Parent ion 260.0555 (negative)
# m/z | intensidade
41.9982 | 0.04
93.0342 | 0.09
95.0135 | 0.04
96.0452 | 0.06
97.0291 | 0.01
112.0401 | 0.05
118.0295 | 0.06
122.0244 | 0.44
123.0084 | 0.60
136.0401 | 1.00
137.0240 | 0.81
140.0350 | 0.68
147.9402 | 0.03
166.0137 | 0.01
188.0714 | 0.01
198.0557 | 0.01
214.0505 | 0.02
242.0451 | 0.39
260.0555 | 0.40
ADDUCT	[M-H]-
FORMULA	C13H11NO5
FRAGMENTS	140.0350 C6H6NO3-; 137.0240 C7H5O3-; 136.0401 C7H6NO2-; 123.0084 C6H3O3-; 122.0244 C6H4NO2-
RDBE	9
NAME	(+)-DHMEQ
SMILES	O=C(NC1=CC(=O)C2OC2C1O)c1ccccc1O
INSTRUMENT	Orbitrap ID-X
COLLISION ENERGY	NCE 20
